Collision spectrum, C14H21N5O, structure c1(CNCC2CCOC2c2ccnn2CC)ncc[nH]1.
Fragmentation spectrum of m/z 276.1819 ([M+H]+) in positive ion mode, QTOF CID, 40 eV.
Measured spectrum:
strong (>30%): 81.0448 [C4H5N2+]
medium (5-30%): 167.1183 [C9H15N2O+] 110.0712 [C5H8N3+]
weak (<5%): 137.1070 [C8H13N2+] 69.0451 [C3H5N2+] 165.1011 [C9H13N2O+] 109.0760 [C6H9N2+]
CCS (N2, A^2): 162.1
